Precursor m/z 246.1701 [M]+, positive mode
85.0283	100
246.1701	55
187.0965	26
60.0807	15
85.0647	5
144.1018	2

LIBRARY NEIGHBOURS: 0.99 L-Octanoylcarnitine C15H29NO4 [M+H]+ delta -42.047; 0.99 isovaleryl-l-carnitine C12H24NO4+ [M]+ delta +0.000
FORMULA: C12H24NO4+
FRAGMENTS: 187.0965 C9H15O4+; 85.0647 C5H9O+; 85.0283 C4H5O2+; 60.0807 C3H10N+
DIAGNOSTIC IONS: 85.0283 = acylcarnitine marker; 60.0807 = protonated trimethylamine
CLASS: Fatty acid esters
SMILES: CCCCC(=O)OC(CC(=O)O)C[N+](C)(C)C
NAME: Valerylcarnitine
INSTRUMENT: Orbitrap ID-X
COLLISION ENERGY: NCE 20
